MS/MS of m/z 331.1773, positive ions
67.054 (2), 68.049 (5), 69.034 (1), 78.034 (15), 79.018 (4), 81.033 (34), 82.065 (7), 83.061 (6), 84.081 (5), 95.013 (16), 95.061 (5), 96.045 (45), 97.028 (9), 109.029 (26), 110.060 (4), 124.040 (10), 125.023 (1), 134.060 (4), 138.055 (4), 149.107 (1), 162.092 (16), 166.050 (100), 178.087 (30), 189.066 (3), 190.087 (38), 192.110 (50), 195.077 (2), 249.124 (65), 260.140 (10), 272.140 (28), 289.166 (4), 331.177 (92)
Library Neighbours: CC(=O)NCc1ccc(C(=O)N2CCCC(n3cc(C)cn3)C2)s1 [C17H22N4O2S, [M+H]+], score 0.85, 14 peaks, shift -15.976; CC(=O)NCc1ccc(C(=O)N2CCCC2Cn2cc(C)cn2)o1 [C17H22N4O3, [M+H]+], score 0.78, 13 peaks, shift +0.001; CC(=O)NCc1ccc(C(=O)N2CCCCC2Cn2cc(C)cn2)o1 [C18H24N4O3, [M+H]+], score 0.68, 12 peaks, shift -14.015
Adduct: [M+H]+
Formula: C17H22N4O3
Fragments: 249.124 C13H17N2O3+; 166.050 C8H8NO3+; 96.045 C5H6NO+
Groups: amide; piperidine; furan; pyrazole
Smiles: CC(=O)NCc1ccc(C(=O)N2CCCC(n3cc(C)cn3)C2)o1
Instrument: Bruker timsTOF Pro 2
Collision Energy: stepped 20/40/60 eV
Ccs: 175.9
